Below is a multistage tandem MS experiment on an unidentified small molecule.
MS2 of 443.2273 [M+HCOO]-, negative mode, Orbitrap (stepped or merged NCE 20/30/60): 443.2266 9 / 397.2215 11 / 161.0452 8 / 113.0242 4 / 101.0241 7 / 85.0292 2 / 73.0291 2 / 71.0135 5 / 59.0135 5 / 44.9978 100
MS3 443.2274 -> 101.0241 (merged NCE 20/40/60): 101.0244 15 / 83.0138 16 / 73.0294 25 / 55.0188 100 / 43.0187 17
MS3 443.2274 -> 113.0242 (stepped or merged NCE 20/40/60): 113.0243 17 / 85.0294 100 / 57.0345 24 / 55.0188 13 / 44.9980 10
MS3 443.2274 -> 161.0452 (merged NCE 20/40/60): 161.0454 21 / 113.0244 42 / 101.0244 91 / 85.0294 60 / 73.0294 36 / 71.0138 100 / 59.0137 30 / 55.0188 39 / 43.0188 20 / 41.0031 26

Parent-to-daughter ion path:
C22H35O9- -(C18H30O6)-> C4H5O3-
C22H35O9- -(C17H30O6)-> C5H5O3-
C22H35O9- -(C16H26O4)-> C6H9O5-
Write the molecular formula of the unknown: C21H34O7
Molecular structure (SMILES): CC1=CC2C(CC1OC1OC(CO)C(O)C(O)C1O)C(C)CC(=O)C2C(C)C
